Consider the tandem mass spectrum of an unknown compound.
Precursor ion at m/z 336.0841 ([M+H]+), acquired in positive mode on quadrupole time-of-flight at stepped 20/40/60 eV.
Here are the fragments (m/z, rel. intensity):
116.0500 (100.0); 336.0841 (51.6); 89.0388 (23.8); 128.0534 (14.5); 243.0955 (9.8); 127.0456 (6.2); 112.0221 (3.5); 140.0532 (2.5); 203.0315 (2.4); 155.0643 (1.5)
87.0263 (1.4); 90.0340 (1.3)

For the [M+H]+ case the neutral comes to 336.0841 - 1.0073 = 335.0768 Da.
Note: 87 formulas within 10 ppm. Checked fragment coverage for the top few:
C15H17N3O2S2 +1.8 ppm, 100%
C14H19ClFNO3S +3.0 ppm, 100%
C13H22NO3PS2 -3.1 ppm, 98%
C13H19FNO4PS +3.5 ppm, 100%
C10H18ClN7S2 +4.4 ppm, 94%
Equal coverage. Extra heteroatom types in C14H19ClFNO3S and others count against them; C15H17N3O2S2 stands (+1.8 ppm, RDBE 9).
Here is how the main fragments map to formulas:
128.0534 C6H10NS+, loss of C9H8N2O2S
127.0456 C6H9NS+, loss of C9H9N2O2S
116.0500 C8H6N+, loss of C7H12N2O2S2
112.0221 C5H6NS+, loss of C10H12N2O2S
89.0388 C7H5+, loss of C8H13N3O2S2
Here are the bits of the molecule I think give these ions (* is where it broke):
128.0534 *Cc1ncc(CC)s1
127.0456 *Cc1ncc(CC)s1
116.0500 *Cc1cccc(C#N)c1
112.0221 *c1ncc(CC)s1
Best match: C(CNS(=O)(=O)Cc1cccc(C#N)c1)c1ncc(CC)s1 [C15H17N3O2S2]
